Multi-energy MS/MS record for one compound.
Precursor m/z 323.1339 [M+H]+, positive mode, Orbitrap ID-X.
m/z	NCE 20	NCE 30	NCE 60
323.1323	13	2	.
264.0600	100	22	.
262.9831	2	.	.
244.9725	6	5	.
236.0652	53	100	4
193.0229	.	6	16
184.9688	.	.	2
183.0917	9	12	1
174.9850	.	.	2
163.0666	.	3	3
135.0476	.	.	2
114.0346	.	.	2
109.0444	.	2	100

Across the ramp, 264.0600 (C12H11FN3OS+) is the base peak at the low end and 109.0444 (C7H6F+) at the high end.
Q: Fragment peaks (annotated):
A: 264.0600 C12H11FN3OS+; 236.0652 C11H11FN3S+; 193.0229 C9H6FN2S+; 109.0444 C7H6F+
Q: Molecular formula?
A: C15H19FN4OS
Q: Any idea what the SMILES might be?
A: CC(C)NC(=O)CN(C)c1nnc(Cc2ccc(F)cc2)s1
Q: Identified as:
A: 2-({5-[(4-fluorophenyl)methyl]-1,3,4-thiadiazol-2-yl}(methyl)amino)-N-(propan-2-yl)acetamide
